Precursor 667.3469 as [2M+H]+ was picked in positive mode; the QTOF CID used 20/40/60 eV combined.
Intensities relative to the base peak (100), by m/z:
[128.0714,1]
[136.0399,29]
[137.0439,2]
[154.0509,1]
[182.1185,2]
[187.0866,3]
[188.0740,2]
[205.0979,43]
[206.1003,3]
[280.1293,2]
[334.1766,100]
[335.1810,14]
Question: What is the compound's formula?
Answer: C17H23N3O4
Question: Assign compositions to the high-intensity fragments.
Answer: 334.1766 C17H24N3O4+, 205.0979 C11H13N2O2+, 136.0399 C7H6NO2+
Question: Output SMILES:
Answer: Cc1ccc(C(=O)NC2CC(N(CC(=O)O)CC3CC3)C2)c(=O)[nH]1
Question: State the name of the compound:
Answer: 2-[(cyclopropylmethyl)[3-(6-methyl-2-oxo-1,2-dihydropyridine-3-amido)cyclobutyl]amino]acetic acid
